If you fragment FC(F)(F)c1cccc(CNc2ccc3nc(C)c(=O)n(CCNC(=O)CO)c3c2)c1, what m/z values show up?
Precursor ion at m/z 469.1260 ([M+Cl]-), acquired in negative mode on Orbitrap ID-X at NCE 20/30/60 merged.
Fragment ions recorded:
173.059 80
332.100 65
433.147 96 C21H20F3N4O3-
469.124 100
